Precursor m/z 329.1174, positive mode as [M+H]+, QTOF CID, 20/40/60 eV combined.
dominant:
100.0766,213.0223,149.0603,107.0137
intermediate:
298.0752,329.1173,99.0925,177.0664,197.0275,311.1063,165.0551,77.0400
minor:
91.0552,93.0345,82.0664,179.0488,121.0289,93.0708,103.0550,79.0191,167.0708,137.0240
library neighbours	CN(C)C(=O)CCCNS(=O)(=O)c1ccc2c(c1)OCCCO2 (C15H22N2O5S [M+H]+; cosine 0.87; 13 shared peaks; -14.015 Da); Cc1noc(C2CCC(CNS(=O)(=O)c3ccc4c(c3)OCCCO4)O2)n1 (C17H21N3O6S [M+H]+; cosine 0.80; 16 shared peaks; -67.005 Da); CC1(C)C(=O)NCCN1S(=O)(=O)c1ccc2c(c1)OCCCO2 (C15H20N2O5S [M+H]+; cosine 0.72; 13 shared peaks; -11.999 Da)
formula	C14H20N2O5S
precursor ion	C14H21N2O5S+
smiles	CNC(=O)CCCNS(=O)(=O)c1ccc2c(c1)OCCCO2
name	4-(3,4-dihydro-2H-1,5-benzodioxepine-7-sulfonamido)-N-methylbutanamide
